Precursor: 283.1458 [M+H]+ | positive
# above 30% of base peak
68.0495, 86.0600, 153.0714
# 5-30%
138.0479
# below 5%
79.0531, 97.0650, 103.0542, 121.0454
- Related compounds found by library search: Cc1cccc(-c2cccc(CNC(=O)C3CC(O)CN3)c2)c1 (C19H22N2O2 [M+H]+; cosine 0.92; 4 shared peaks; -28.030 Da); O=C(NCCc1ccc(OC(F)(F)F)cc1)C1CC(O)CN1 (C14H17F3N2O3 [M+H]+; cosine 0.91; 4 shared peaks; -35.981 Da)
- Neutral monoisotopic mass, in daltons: 282.1380
- Identify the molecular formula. C14H19FN2O3
- Structure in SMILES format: COc1ccc(CCNC(=O)C2CC(O)CN2)cc1F
- Instrument: Bruker timsTOF Pro 2
- Energy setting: 40 eV
- Collision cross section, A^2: 162.3
